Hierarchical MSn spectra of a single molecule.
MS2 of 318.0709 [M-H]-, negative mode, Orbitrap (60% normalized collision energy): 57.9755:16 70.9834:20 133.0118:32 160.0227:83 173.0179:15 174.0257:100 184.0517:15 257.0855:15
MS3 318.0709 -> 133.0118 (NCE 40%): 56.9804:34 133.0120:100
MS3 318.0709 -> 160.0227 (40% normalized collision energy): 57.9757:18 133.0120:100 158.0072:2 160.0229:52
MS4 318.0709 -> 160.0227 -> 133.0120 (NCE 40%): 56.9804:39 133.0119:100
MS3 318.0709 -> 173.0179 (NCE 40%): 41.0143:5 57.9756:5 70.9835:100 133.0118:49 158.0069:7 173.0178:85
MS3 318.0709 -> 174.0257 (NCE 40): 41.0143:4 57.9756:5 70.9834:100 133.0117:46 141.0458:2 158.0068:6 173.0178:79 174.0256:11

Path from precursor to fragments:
C18H12N3OS- -(C9H6N2O)-> C9H6NS- -(CHN)-> C8H5S-
formula	C18H13N3OS
smiles	O=c1cc(-c2ccccc2)[nH]n1-c1nc(-c2ccccc2)cs1
name	5-Phenyl-2-(4-phenyl-1,3-thiazol-2-yl)-2,4-dihydro-3H-pyrazol-3-one
